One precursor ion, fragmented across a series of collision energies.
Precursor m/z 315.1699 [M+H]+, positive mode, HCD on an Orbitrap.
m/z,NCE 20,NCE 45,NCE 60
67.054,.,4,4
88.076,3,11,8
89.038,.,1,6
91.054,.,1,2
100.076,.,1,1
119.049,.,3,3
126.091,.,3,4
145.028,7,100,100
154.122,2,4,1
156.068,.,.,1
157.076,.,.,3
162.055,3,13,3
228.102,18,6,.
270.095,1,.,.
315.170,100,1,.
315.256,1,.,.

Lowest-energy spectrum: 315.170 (C18H23N2O3+) on top. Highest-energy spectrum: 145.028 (C9H5O2+) on top.
{"fragments": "228.102 C14H14NO2+; 162.055 C9H8NO2+; 145.028 C9H5O2+; 88.076 C4H10NO+", "formula": "C18H22N2O3", "smiles": "O=C(NCC1(N2CCOCC2)CCC1)c1cc2ccccc2o1"}
